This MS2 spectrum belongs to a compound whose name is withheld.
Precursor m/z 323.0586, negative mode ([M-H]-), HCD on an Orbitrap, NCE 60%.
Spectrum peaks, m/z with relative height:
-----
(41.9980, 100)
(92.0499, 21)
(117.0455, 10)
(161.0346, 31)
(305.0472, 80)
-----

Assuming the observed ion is [M-H]-, M is 323.0586 + 1.0073 = 324.0659 Da.
formula_candidates=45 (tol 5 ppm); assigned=C18H13ClN2O2; error=-2.1 ppm; rdbe=13
Formulas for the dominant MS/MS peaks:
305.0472 C18H10ClN2O-, loss of water (H2O)
161.0346 C8H5N2O2-, loss of C10H7Cl
117.0455 C7H5N2-, loss of C11H7ClO2
92.0499 C6H6N-, loss of C12H6ClNO2
41.9980 CNO-, loss of C17H12ClNO; cyanate
Putative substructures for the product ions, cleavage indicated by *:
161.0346 *C(=O)Nc1ccccc1C(N)=O
92.0499 *Nc1ccccc1*
On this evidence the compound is N-[2-(aminocarbonyl)phenyl]-5-chloro-1-naphthamide (C18H13ClN2O2), SMILES NC(=O)c1ccccc1NC(=O)c1cccc2c(Cl)cccc12.
